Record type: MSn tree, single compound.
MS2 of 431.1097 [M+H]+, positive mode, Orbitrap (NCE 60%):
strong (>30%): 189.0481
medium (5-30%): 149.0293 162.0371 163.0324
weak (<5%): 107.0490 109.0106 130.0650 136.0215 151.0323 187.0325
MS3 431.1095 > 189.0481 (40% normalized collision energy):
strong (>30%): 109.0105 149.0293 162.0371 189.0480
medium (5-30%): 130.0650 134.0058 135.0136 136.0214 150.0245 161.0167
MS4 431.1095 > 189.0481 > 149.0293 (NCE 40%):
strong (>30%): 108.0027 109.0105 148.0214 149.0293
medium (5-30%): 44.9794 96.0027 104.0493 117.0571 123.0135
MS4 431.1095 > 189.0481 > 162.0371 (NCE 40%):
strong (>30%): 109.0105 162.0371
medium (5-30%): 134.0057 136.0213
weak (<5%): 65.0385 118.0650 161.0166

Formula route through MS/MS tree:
C21H23N2O4S2+ -(C11H14O4S)-> C10H9N2S+ -(C2H2N)-> C8H7NS+
C21H23N2O4S2+ -(C11H14O4S)-> C10H9N2S+ -(CHN)-> C9H8NS+
Q: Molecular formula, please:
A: C21H22N2O4S2
Q: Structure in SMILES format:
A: C(C(=O)OC1CN(c2nc3ccccc3s2)C1)c1ccc(S(=O)(=O)C(C)C)cc1
